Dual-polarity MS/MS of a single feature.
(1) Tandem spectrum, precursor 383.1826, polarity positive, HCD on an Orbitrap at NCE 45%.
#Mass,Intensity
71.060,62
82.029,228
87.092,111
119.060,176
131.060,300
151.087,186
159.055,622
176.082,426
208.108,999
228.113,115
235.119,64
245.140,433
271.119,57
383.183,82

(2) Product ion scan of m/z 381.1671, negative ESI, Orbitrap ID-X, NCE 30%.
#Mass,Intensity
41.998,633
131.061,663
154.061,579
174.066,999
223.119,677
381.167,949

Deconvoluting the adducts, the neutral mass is 382.1753 from 383.1826 as [M+H]+, 382.1744 from 381.1671 as [M-H]-.
Question: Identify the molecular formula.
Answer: C19H22N6O3
Question: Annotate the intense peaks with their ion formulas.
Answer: from the [M-H]- precursor, 223.119 C10H15N4O2-, 174.066 C9H8N3O-, 154.061 C6H8N3O2-, 131.061 C8H7N2-, 41.998 CNO-
Question: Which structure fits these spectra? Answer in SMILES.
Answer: Cn1c(N2CCC(NC(=O)Cn3cnc4ccccc43)C2)cc(=O)n(C)c1=O
